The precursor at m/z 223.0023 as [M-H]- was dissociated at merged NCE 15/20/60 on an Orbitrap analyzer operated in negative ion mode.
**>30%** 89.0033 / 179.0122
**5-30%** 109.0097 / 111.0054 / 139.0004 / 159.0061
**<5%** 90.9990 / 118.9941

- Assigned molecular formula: C8H4F4O3
- Identify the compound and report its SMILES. C(=O)(O)c1c(F)cc(OC(F)F)cc1F
- Give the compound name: 4-(difluoromethoxy)-2,6-difluorobenzoic acid
